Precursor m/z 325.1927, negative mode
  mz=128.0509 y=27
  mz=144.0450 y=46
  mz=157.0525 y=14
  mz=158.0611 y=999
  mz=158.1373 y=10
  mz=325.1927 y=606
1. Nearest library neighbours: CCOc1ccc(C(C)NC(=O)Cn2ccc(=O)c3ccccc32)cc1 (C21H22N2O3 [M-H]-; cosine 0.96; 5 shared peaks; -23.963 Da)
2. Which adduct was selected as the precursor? [M-H]-
3. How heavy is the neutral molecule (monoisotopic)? 326.1994
4. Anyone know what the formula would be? C20H26N2O2
5. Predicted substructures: amide, benzene ring, pyridine
6. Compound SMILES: c1ccc2c(=O)ccn(CC(=O)NCCCC3CCCCC3)c2c1
7. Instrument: Bruker timsTOF Pro 2
8. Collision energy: 20 eV
9. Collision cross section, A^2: 184.1
